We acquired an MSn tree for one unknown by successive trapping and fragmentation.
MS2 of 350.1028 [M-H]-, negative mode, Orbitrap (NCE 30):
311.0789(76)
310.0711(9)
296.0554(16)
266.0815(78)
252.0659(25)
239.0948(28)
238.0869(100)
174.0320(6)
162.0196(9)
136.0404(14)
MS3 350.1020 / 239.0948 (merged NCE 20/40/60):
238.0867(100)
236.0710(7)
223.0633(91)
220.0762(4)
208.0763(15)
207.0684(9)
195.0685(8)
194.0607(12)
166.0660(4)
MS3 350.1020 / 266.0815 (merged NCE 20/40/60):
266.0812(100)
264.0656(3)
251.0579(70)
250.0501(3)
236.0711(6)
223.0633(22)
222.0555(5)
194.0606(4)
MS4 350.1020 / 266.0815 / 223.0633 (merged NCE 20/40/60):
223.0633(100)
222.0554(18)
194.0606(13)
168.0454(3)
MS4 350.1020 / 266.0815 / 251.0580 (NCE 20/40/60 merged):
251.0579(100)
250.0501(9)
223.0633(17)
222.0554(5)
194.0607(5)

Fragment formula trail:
C20H16NO5-, minus C5H3O3 gives C15H13NO2-
C20H16NO5-, minus C4H4O2 gives C16H12NO3-, minus C2H3O gives C14H9NO2-
C20H16NO5-, minus C4H4O2 gives C16H12NO3-, minus CH3 gives C15H9NO3-
Formula	C20H17NO5
Smiles	C#CCOc1ccc(C=CC(=O)Nc2ccccc2C(=O)O)cc1OC
